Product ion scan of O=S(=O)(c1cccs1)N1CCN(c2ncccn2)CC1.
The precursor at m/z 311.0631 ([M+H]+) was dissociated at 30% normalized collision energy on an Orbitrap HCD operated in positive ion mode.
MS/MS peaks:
- strong (over 30%): 96.055 163.098 311.063
- medium (5 to 30%): 68.049 69.057 121.063 122.071 136.087 164.105
- weak (up to 5%): 120.055 134.071
